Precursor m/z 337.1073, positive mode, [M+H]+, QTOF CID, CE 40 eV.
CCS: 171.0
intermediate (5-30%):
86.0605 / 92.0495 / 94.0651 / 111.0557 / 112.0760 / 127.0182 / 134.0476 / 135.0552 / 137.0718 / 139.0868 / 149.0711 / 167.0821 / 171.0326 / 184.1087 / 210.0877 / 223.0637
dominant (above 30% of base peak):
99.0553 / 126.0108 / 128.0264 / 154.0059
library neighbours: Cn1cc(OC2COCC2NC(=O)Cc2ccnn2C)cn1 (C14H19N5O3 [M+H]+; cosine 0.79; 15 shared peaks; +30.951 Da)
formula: C15H17ClN4O3
fragments: 184.1087 C8H14N3O2+; 167.0821 C8H11N2O2+; 154.0059 C7H5ClNO+; 135.0552 C7H7N2O+; 128.0264 C6H7ClN+; 126.0108 C6H5ClN+; 111.0557 C5H7N2O+; 99.0553 C4H7N2O+
smiles: Cn1cc(OC2COCC2NC(=O)Cc2ccncc2Cl)cn1
